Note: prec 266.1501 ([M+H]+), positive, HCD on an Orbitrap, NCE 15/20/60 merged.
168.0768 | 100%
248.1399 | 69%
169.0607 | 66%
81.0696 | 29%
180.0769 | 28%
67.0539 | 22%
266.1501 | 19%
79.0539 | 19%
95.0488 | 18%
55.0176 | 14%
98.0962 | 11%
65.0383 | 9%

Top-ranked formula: C13H19N3O3. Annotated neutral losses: H2O (water) to 248.1399. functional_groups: amide, alcohol. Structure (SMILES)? Cc1n[nH]c(=O)c(C(=O)NCC2CCCC2O)c1C.
